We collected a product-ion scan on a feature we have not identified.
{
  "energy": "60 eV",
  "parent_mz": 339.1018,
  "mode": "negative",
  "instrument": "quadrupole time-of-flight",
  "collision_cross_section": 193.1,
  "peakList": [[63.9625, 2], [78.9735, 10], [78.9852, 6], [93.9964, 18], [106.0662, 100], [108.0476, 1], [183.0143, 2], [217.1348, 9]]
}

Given [M-H]-, one obtains M = 339.1018 + 1.0073 = 340.1091 Da.
My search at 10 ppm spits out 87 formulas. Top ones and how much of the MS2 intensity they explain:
C15H20N2O5S -0.6 ppm, 100%
C10H21ClN6O3S +1.9 ppm, 100%
C9H21N6O4PS +2.4 ppm, 100%
C12H21FN2O6S -4.0 ppm, 100%
Rather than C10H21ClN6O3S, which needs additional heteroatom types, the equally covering C15H20N2O5S is selected (-0.6 ppm, RDBE 7).
Taking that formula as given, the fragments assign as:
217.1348 C13H17N2O-, loss of C2H2O4S
106.0662 C7H8N-, loss of C8H11NO5S
93.9964 CH4NO2S-, loss of C14H15NO3
78.9852 CH3O2S-, loss of C14H16N2O3
78.9735 HNO2S-, loss of C15H18NO3
Fragments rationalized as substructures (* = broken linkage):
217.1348 *c1ccc(NC(=O)C2CCN(*)CC2)cc1C
106.0662 *Nc1ccc(*)c(C)c1
93.9964 *N(*)S(C)(=O)=O
78.9852 *S(C)(=O)=O
In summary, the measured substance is Cc1cc(NC(=O)C2CCN(S(C)(=O)=O)CC2)ccc1C(=O)O, of composition C15H20N2O5S.
